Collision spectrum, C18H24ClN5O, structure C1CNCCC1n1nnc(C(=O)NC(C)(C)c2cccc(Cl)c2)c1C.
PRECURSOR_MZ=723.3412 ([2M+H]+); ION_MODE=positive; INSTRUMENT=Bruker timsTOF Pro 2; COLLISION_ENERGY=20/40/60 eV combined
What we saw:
m/z | Relative [%]
--- | ---
125.107 | 3
139.123 | 3
153.048 | 2
165.104 | 3
182.127 | 2
192.058 | 2
194.035 | 3
210.147 | 3
279.125 | 3
362.175 | 100
CCS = 278.2
